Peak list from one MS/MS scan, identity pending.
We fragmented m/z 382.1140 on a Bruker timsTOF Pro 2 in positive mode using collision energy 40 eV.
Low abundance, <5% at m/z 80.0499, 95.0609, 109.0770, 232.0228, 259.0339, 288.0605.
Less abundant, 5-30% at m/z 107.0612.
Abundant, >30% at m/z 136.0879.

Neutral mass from [M+H]+: 382.1140 - 1.0073 = 381.1067 Da.
Formula: C19H16FN5OS, +2.0 ppm, RDBE 14 (one of 131 candidates at 10 ppm).
Sub-formulas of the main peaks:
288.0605 C14H11FN3OS+, loss of C5H6N2
259.0339 C13H8FN2OS+, loss of C6H9N3
Parts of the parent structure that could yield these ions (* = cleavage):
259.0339 *Cc1nc2cc(-c3ccc(F)cc3)sc2c(=O)[nH]1
Hence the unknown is s1c(-c2ccc(F)cc2)cc2nc(CN3CCc4cn[nH]c4C3)[nH]c(=O)c12, corresponding to C19H16FN5OS.
